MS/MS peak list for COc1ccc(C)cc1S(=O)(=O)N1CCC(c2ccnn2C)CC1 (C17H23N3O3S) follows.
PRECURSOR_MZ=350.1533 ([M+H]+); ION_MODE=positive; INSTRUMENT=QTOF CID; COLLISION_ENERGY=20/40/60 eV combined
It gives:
77.039, 13%; 91.055, 45%; 93.070, 14%; 95.061, 6%; 109.065, 5%; 109.076, 28%; 121.069, 5%; 123.092, 16%; 137.060, 8%; 164.119, 6%; 185.027, 16%; 350.154, 100%
